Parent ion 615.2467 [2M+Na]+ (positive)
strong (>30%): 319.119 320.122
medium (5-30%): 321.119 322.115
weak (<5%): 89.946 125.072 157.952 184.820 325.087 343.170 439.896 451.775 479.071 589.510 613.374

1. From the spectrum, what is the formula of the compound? C15H21ClN2O2
2. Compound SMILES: CC(NC(=O)NCC1CCCC1O)c1ccccc1Cl
3. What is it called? 1-[(1R)-1-(2-chlorophenyl)ethyl]-3-{[(1R,2S)-2-hydroxycyclopentyl]methyl}urea
4. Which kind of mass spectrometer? Bruker timsTOF Pro 2
5. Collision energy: 20 eV
6. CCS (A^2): 236.0
